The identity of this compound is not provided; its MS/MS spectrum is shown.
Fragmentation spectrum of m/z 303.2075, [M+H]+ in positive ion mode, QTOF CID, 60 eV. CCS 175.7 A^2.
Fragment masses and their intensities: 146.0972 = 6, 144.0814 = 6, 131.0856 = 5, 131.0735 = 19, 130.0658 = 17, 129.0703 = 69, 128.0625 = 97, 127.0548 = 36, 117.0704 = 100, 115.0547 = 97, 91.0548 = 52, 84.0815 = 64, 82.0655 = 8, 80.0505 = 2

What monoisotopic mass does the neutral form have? 302.1994
Determine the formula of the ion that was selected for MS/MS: C18H27N2O2+
Dominant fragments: 129.0703 C10H9+, 128.0625 C10H8+, 117.0704 C9H9+, 115.0547 C9H7+, 84.0815 C5H10N+
How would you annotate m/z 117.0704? C9H9+
To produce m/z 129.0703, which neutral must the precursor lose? C8H18N2O2
Key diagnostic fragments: 91.0548 = benzyl/tropylium, 84.0815 = tetrahydropyridinium (piperidine type)
Candidate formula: C18H26N2O2
Calc. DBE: 7
Functional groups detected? amide, secondary amine, benzene ring, piperidine
What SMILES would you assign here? CCOC1CCCN(C(=O)Cc2cccc3c2CCNC3)C1
Identified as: 1-(3-ethoxypiperidin-1-yl)-2-(1,2,3,4-tetrahydroisoquinolin-5-yl)ethan-1-one
